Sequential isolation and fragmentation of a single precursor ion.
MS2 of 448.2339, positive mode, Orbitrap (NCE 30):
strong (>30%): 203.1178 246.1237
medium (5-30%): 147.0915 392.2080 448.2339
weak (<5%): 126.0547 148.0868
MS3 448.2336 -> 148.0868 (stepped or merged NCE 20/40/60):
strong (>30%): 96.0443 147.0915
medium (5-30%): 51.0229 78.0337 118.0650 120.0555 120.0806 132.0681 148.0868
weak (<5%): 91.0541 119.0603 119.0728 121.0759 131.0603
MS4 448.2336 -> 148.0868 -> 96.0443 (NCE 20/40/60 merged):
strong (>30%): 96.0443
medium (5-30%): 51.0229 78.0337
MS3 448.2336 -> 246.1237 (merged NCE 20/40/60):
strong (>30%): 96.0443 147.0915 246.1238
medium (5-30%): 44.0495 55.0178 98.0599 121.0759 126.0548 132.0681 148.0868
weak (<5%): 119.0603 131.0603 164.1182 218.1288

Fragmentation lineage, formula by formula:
C25H30N5O3+ -(C17H20N2O3)-> C8H10N3+
C25H30N5O3+ -(C12H14N2O)-> C13H16N3O2+
Question: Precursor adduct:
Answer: [M+H]+
Question: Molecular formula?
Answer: C25H29N5O3
Question: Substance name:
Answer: 1-(1-PROPANOYL-2,3-DIHYDRO-1H-INDOL-5-YL)-4-[4-(PYRIDIN-2-YL)PIPERAZINE-1-CARBONYL]PYRROLIDIN-2-ONE
Question: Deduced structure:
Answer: CCC(=O)N1CCc2cc(N3CC(C(=O)N4CCN(c5ccccn5)CC4)CC3=O)ccc21
